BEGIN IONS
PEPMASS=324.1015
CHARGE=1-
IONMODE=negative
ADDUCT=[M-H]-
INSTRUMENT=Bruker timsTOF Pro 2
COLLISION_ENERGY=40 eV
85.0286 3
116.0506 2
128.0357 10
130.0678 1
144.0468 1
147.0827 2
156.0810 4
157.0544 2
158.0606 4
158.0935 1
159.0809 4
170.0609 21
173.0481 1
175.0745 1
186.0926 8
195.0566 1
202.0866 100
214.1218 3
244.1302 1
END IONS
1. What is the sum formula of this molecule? C16H20ClNO4
2. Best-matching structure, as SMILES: CCC(NC(=O)C1(c2ccccc2Cl)CCOCC1)C(=O)O
